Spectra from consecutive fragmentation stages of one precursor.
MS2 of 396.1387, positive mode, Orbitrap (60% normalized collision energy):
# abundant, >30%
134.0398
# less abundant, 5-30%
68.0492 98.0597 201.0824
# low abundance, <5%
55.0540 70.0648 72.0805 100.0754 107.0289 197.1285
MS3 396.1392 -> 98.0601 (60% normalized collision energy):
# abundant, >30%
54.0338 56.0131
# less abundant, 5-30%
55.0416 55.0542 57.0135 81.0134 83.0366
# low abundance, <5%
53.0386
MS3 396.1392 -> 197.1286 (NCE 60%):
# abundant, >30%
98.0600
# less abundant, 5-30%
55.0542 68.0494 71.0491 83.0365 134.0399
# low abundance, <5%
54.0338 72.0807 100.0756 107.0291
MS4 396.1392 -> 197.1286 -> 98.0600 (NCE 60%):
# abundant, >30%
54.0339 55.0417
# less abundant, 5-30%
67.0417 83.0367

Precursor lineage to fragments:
C18H23FN3O4S+ -(C13H15FN2O3S)-> C5H8NO+
C18H23FN3O4S+ -(C8H6FNO2S)-> C10H17N2O2+ -(C5H9NO)-> C5H8NO+
- What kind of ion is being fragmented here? [M+H]+
- Molecular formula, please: C18H22FN3O4S
- Annotated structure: COC1CC(C(=O)N2CCCC2)N(S(=O)(=O)Cc2cc(C#N)ccc2F)C1
